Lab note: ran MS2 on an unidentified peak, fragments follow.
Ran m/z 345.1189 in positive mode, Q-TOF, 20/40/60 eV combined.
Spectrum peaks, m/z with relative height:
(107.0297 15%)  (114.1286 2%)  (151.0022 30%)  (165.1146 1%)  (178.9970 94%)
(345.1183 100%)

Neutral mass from [M+H]+: 345.1189 - 1.0073 = 344.1116 Da.
Of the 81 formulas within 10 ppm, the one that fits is C17H17FN4OS (+2.7 ppm, RDBE 11).
The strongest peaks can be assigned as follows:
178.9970 C9H4FOS+, loss of C8H14N4
151.0022 C8H4FS+, loss of C9H14N4O
Observed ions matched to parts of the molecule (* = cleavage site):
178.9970 *C(=O)c1cc2c(F)cccc2s1
151.0022 *c1cc2c(F)cccc2s1
With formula C17H17FN4OS, the structure that explains the spectrum is CC(C)c1nnc2n1CCN(C(=O)c1cc3c(F)cccc3s1)C2.
